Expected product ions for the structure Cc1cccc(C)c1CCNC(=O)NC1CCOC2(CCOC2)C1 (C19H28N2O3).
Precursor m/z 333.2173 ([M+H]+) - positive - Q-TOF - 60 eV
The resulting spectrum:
mz,intensity
77.0394,31
79.0553,20
91.0550,43
93.0705,24
94.0662,31
95.0862,18
105.0704,70
115.0547,15
117.0704,19
118.0779,15
131.0861,49
133.1017,100
